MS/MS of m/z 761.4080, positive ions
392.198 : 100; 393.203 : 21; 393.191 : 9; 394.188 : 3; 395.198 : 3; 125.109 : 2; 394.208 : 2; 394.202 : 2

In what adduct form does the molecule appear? [2M+Na]+
Deduce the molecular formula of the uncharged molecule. C18H31N3O3S
SMILES: O=C(C1CCCC1)N1CCCC(S(=O)(=O)N2CCN(C3CC3)CC2)C1
Instrument: Bruker timsTOF Pro 2
CE: 60 eV
CCS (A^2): 276.2
